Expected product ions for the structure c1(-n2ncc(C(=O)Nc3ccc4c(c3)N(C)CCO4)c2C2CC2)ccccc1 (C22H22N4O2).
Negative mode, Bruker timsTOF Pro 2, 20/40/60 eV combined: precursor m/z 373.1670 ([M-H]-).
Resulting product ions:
Tall (> 30 %)	183.092 [C12H11N2-],373.167 [C22H21N4O2-]
Medium (5–30 %)	90.034 [C6H4N-],92.051 [C6H6N-]
Ion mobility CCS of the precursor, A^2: 201.4
